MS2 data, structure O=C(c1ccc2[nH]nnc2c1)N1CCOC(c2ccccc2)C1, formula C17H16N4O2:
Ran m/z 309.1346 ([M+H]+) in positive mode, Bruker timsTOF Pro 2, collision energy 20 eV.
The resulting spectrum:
abundant (above 30% of base peak): 146.035; 190.065; 309.135 | less abundant (5-30%): 118.030; 146.097; 162.056; 164.108; 194.097; 222.103 | low abundance (below 5%): 129.071; 167.086; 238.098; 291.124
